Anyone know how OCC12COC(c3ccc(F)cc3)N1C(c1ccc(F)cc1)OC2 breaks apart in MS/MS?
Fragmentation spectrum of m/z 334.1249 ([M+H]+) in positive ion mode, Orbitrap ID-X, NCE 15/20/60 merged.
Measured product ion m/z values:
{210.0929, 1000} (C11H13FNO2+)|{109.0447, 293} (C7H6F+)|{68.0493, 265} (C4H6N+)|{86.0599, 182} (C4H8NO+)|{334.1261, 94} (C18H18F2NO3+)|{124.0556, 90} (C7H7FN+)|{57.0333, 84} (C3H5O+)|{41.0385, 46} (C3H5+)|{180.0822, 41} (C10H11FNO+)|{138.0713, 37} (C8H9FN+)|{136.0558, 23} (C8H7FN+)|{122.0400, 21} (C7H5FN+)
